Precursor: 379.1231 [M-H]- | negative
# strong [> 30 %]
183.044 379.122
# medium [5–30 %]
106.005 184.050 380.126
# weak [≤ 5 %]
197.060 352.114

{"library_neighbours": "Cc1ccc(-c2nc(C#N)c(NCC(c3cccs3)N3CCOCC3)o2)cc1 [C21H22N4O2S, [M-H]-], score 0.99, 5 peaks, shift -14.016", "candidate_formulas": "C20H20N4O2S (-0.8 ppm), C10H21FN10OS2 (-5.7 ppm), C15H23F6O2P (-9.5 ppm); 132 CHNOPSFCl formulas within 10 ppm", "formula": "C20H20N4O2S", "fragments": "106.005 C4N3O-", "smiles": "N#Cc1nc(-c2ccccc2)oc1NCC(c1cccs1)N1CCOCC1", "instrument": "Bruker timsTOF Pro 2", "collision_energy": "20/40/60 eV combined", "ccs": "196.7"}
